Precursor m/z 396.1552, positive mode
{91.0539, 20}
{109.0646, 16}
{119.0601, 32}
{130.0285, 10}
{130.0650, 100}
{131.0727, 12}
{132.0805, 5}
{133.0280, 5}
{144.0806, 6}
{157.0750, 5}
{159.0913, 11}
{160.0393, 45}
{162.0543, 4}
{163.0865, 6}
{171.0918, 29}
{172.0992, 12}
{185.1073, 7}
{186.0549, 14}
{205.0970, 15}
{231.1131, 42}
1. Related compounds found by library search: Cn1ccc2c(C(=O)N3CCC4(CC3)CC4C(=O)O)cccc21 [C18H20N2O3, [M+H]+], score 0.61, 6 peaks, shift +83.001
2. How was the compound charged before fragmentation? [M+H]+
3. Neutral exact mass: 395.1481
4. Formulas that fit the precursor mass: C21H21N3O5 (-0.5 ppm), C16H27ClF5NS (+1.6 ppm), C16H22ClN7O3 (+1.7 ppm), C18H22FN3O6 (-3.4 ppm), C10H23F2N5O9 (+3.9 ppm); 59 CHNOPSFCl formulas within 5 ppm
5. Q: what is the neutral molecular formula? C21H21N3O5
6. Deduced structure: O=C1c2ccccc2C(=O)N1CC(O)CNc1ccc(N2CCOCC2=O)cc1
7. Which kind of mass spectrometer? Orbitrap ID-X
8. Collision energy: 60% (normalized)
